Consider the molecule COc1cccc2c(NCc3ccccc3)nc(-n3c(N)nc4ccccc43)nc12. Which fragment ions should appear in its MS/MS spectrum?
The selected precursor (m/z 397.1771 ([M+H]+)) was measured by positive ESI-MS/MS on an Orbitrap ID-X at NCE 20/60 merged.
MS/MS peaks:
91.0539	999
133.0631	313
134.0710	98
159.0663	39
277.1202	35
305.1150	105
341.1401	38
397.1775	589
